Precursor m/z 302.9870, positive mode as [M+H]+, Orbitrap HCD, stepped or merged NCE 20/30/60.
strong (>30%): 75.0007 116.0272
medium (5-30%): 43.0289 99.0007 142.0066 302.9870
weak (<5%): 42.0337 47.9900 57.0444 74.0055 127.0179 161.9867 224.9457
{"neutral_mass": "301.9796", "precursor_ion": "C10H9Cl2N4OS+", "fragments": "142.0066 C4H4N3OS+, 116.0272 C3H6N3S+, 99.0007 C3H3N2S+", "formula": "C10H8Cl2N4OS", "rdbe": "8", "groups": "urea; benzene ring; aryl chloride", "smiles": "N(C(=O)Nc1ccc(Cl)c(Cl)c1)c1nnc(C)s1"}
